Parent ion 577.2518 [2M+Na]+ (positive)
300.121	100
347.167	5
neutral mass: 277.1314
formula: C15H19NO4
fragments: 300.121 C15H19NNaO4+
instrument: Bruker timsTOF Pro 2
collision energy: 40 eV
ccs: 244.7
